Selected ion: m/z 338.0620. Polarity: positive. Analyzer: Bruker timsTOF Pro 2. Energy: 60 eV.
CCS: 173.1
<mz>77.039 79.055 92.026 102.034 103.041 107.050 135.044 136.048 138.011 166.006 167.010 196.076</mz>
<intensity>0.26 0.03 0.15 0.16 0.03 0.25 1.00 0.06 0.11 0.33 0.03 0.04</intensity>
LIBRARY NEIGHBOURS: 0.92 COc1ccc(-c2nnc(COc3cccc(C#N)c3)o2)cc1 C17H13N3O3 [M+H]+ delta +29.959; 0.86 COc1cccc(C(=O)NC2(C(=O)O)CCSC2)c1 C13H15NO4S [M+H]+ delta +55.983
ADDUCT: [M+H]+
FORMULA: C16H16ClNO3S
DIAGNOSTIC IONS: 135.044 = methylenedioxybenzyl or methoxybenzoyl, 77.039 = phenyl
GROUPS: amide, methoxy, benzene ring, aryl chloride
SMILES: COc1ccc(C(=O)Nc2ccc(Cl)c(CS(C)=O)c2)cc1
NAME: N-[4-chloro-3-(methanesulfinylmethyl)phenyl]-4-methoxybenzamide
